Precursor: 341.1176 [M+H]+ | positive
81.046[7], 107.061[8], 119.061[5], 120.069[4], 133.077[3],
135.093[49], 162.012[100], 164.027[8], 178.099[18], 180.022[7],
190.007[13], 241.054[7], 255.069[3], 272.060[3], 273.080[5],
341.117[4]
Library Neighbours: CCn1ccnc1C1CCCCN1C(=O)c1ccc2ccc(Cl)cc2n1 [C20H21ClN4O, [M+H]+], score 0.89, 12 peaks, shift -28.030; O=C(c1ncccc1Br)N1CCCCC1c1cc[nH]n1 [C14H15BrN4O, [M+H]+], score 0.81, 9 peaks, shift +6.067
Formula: C18H17ClN4O
Smiles: O=C(c1cc(Cl)c2ccccc2n1)N1CCCCC1c1ncc[nH]1
Instrument: Bruker timsTOF Pro 2
Collision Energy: 40 eV
